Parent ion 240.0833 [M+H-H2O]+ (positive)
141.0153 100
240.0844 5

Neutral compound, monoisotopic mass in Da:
257.0863
Candidate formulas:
C7H19N3O3S2 (-0.8 ppm), C12H13F2NO3 (+0.9 ppm), C9H18Cl2FN3 (+1.6 ppm), C9H14F3NO4 (-3.5 ppm); 10 CHNOPSFCl formulas within 5 ppm
Q: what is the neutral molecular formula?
C12H13F2NO3
rdbe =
6
Putative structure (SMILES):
O=C(O)CCCCNC(=O)c1cc(F)ccc1F
MS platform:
Orbitrap ID-X
Collision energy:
15% (normalized)
